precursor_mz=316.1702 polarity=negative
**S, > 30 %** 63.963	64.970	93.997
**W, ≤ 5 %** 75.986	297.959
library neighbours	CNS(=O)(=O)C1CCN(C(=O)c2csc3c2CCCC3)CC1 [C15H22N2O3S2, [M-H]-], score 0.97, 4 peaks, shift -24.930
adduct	[M-H]-
candidate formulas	C14H27N3O3S (+0.5 ppm), C10H26F2N5O2P (-5.5 ppm), C15H28NO4P (+5.9 ppm), C10H23N9OS (+9.0 ppm); 20 CHNOPSFCl formulas within 10 ppm
formula	C14H27N3O3S
smiles	CNS(=O)(=O)NCC(=O)N1CCCC1CC1CCCCC1
name	({2-[2-(cyclohexylmethyl)pyrrolidin-1-yl]-2-oxoethyl}sulfamoyl)(methyl)amine
instrument	Bruker timsTOF Pro 2
collision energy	60 eV
ccs	178.3
